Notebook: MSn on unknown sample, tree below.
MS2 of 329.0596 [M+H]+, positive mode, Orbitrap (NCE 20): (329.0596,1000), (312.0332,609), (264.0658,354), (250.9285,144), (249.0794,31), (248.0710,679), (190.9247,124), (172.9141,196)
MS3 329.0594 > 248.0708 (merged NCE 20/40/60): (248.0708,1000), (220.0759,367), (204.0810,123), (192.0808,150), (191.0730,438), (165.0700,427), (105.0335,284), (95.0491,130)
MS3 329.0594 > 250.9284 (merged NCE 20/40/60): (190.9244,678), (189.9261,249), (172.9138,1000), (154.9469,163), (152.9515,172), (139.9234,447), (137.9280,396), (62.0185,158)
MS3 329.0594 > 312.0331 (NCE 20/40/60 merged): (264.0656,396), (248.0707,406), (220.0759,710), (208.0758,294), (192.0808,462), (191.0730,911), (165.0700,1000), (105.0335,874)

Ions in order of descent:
C16H13N2O4S+ -(H3NO2S)-> C16H10NO2+
C16H13N2O4S+ -(H3N)-> C16H10NO4S+
Which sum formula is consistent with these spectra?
C16H12N2O4S
What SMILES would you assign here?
NS(=O)(=O)c1ccc(NC2=CC(=O)c3ccccc3C2=O)cc1
